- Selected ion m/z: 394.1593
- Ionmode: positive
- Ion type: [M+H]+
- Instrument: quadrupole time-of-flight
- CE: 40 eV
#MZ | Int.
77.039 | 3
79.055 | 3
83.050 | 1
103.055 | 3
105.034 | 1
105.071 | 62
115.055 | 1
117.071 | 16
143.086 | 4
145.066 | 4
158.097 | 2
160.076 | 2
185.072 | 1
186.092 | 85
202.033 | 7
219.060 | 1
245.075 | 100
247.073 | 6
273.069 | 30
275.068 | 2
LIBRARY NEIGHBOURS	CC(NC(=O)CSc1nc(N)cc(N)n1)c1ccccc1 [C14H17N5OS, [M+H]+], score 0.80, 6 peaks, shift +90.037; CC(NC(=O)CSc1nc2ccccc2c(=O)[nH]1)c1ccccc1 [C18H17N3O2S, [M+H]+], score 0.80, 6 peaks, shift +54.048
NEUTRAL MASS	393.1511
FORMULA	C22H23N3O2S
SMILES	Cc1c(-c2ccccc2)[nH]c(SC(C)C(=O)NC(C)c2ccccc2)nc1=O
